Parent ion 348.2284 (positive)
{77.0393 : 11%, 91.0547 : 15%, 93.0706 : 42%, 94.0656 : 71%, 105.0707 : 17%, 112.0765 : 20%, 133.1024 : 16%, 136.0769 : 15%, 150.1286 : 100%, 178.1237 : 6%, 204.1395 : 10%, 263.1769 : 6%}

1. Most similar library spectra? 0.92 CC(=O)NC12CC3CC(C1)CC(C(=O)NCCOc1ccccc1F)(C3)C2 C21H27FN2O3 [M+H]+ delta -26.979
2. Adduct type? [M+H]+
3. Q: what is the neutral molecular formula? C19H29N3O3
4. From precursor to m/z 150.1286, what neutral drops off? C9H14N2O3
5. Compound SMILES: CC(=O)NC12CC3CC(C1)CC(C(=O)NCCNC(=O)C1CC1)(C3)C2
6. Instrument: Bruker timsTOF Pro 2
7. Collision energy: 60 eV
8. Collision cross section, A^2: 185.4
